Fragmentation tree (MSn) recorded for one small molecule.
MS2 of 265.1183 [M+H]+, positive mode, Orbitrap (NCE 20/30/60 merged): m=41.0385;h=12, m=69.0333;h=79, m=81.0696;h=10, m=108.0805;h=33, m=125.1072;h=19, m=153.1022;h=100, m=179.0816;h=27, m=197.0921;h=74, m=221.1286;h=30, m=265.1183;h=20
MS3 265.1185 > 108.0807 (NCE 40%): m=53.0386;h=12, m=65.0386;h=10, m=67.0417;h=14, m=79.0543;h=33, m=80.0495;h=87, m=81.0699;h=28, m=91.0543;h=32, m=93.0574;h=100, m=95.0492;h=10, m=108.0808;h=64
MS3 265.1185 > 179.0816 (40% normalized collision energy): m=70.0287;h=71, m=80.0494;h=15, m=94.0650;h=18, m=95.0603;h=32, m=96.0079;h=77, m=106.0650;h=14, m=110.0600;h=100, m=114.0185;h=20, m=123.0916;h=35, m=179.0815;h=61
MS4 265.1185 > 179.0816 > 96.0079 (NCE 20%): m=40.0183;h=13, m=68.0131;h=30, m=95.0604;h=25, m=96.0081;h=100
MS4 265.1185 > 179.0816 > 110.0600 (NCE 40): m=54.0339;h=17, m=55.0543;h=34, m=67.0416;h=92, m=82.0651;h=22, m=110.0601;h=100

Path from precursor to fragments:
C13H17N2O4+ -(C6H7NO4)-> C7H10N+
C13H17N2O4+ -(C4H6O2)-> C9H11N2O2+ -(C5H9N)-> C4H2NO2+
C13H17N2O4+ -(C4H6O2)-> C9H11N2O2+ -(C3H3NO)-> C6H8NO+
{"formula": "C13H16N2O4", "smiles": "O=C(O)c1ncoc1C1CCCN(C(=O)C2CC2)C1"}
